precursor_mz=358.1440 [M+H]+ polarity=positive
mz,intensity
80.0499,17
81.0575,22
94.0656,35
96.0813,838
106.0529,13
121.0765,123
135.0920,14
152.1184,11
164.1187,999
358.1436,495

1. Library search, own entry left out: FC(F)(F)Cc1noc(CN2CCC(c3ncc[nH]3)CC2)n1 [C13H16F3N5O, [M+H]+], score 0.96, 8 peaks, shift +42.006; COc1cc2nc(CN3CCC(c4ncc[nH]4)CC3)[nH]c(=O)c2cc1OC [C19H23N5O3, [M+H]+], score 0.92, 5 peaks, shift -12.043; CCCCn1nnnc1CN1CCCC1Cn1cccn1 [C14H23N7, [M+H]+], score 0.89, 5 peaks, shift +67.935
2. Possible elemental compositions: C18H20ClN5O (+3.0 ppm), C14H26Cl2FN3O2 (-5.3 ppm), C16H24NO6P (+7.3 ppm); 71 CHNOPSFCl formulas within 10 ppm
3. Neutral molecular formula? C18H20ClN5O
4. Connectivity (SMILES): Clc1cccc(-c2noc(CCN3CCC(c4ncc[nH]4)CC3)n2)c1
5. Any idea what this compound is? 1-{2-[3-(3-chlorophenyl)-1,2,4-oxadiazol-5-yl]ethyl}-4-(1H-imidazol-2-yl)piperidine
6. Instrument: Bruker timsTOF Pro 2
7. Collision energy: 20/40/60 eV combined
8. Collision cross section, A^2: 254.8
